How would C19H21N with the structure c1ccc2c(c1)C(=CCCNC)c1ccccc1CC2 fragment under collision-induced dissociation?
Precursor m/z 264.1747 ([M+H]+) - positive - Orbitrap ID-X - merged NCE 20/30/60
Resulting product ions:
<peaks>
70.0650: 13 <C4H8N+>
91.0541: 80 <C7H7+>
105.0697: 63 <C8H9+>
115.0542: 21 <C9H7+>
117.0697: 54 <C9H9+>
155.0853: 20 <C12H11+>
178.0777: 19 <C14H10+>
191.0854: 32 <C15H11+>
203.0857: 28 <C16H11+>
205.1010: 17 <C16H13+>
217.1012: 12 <C17H13+>
218.1089: 18 <C17H14+>
233.1321: 100 <C18H17+>
264.1741: 80 <C19H22N+>
</peaks>
